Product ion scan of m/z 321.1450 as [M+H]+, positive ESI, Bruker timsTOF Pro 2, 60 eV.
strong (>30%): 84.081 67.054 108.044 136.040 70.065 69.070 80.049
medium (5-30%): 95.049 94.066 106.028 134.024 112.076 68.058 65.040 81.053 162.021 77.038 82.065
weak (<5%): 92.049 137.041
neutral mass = 320.1372
precursor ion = C16H21N2O5+
fragments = 108.044 C6H6NO+, 84.081 C5H10N+, 67.054 C5H7+
formula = C16H20N2O5
rdbe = 8
groups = ester, amide, lactam, phenol, benzene ring
smiles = CCOC(=O)c1cc(NC(=O)C2CCCCC(=O)N2)ccc1O
